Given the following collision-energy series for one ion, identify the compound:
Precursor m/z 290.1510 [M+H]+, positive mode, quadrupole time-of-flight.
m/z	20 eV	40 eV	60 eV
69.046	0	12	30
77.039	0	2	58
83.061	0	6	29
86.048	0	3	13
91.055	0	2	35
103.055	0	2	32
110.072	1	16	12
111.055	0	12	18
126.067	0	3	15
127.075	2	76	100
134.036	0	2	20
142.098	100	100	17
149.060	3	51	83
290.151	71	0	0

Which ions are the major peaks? 149.060 C9H9O2+, 142.098 C6H12N3O+, 134.036 C6H4N3O+, 126.067 C5H8N3O+, 111.055 C5H7N2O+, 110.072 C5H8N3+, 103.055 C8H7+, 91.055 C7H7+. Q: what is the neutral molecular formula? C15H19N3O3. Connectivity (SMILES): CCc1ccc(C(=O)Nc2c(C)nn(C)c2OC)c(O)c1. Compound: 4-ethyl-2-hydroxy-N-(5-methoxy-1,3-dimethyl-1H-pyrazol-4-yl)benzamide.
